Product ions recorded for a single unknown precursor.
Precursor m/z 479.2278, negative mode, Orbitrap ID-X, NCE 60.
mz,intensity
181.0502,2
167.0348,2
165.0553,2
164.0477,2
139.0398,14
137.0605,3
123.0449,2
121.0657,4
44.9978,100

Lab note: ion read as [M+HCOO]-, so M = 479.2278 - 44.9982 = 434.2296 Da.
The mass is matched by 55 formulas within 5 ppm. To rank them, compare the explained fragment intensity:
C19H35ClN4O5 0.0 ppm, 100%
C18H35N4O6P +0.4 ppm, 100%
C23H37F3S2 +1.7 ppm, 100%
C24H34O7 -2.0 ppm, 100%
Candidate C24H34O7 preferred (-2.0 ppm, RDBE 8); candidates such as C23H37F3S2 achieve the same coverage only with more heteroatom kinds.
Reading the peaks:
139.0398 C7H7O3-, loss of C18H28O6
121.0657 C8H9O-, loss of C17H26O8
Superclass/class: Fatty Acyls / Fatty alcohols
Where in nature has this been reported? Penicillium aurantiogriseum
Best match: Verrucosidinol (C24H34O7), SMILES CC12OC1C(C)(C=C(C)C=C(C)C(O)C(C)(O)c1oc(=O)c(C)c(OC)c1C)OC2C
